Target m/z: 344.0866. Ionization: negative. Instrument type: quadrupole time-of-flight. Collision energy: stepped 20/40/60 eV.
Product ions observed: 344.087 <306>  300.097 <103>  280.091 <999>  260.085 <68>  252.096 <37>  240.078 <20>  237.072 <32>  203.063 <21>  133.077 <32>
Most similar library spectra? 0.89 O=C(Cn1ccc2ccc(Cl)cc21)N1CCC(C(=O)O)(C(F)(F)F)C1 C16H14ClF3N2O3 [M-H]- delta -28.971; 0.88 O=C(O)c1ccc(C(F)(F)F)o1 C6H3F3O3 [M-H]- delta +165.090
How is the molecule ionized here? [M-H]-
MolecularFormula: C14H14F3N3O4
Determine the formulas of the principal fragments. 300.097 C13H13F3N3O2-; 280.091 C13H12F2N3O2-; 260.085 C13H11FN3O2-; 133.077 C8H9N2-
Losses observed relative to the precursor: CO2 (carbon dioxide) to 300.097
Identify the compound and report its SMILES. CN(C(=O)c1ccc(C(=O)O)cn1)C1CCN(CC(F)(F)F)C1=O
Compound: 6-{methyl[2-oxo-1-(2,2,2-trifluoroethyl)pyrrolidin-3-yl]carbamoyl}pyridine-3-carboxylic acid
